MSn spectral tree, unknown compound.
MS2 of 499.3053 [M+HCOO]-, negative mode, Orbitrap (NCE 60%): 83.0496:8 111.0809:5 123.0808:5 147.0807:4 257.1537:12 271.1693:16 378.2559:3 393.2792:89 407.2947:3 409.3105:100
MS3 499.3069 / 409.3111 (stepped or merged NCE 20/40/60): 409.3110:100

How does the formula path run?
C30H43O6-, minus C2H2O4 gives C28H41O2-
Q: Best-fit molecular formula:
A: C29H42O4
Q: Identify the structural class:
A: Lipids and lipid-like molecules > Steroids and steroid derivatives
Q: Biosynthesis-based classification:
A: Terpenoids; Steroids; Ergostane steroids
Q: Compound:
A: Antcin A
Q: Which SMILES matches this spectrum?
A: C=C(CCC(C)C1CCC2C3=C(C(=O)CC21C)C1(C)CCC(=O)C(C)C1CC3)C(C)C(=O)O
Q: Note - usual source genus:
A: Taiwanofungus
